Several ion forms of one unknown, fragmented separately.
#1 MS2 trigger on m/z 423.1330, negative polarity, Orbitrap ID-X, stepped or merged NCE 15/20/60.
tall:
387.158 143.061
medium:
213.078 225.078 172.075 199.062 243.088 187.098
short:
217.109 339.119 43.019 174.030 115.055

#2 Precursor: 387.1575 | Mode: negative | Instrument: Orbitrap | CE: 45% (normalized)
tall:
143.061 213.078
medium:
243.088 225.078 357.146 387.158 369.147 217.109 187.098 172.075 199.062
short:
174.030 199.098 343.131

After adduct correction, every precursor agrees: 388.1636 from 423.1330 as [M+Cl]-; 388.1648 from 387.1575 as [M-H]-.
Assigned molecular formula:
C21H20N6O2
Label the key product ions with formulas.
from the [M-H]- precursor, 357.146 C20H17N6O-, 243.088 C12H11N4O2-, 225.078 C12H9N4O-, 213.078 C11H9N4O-, 143.061 C9H7N2-
Please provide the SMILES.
O=C(Nc1ccc2nc(N3CCOCC3)[nH]c2c1)c1cn[nH]c1-c1ccccc1
